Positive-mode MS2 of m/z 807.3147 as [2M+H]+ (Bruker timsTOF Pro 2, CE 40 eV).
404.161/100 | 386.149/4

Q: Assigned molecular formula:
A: C23H21N3O4
Q: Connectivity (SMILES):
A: CCc1ccc2oc(C(=O)Nc3c(C)n(C)n(-c4ccccc4)c3=O)cc(=O)c2c1
Q: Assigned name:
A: N-(1,5-dimethyl-3-oxo-2-phenyl-2,3-dihydro-1H-pyrazol-4-yl)-6-ethyl-4-oxo-4H-chromene-2-carboxamide
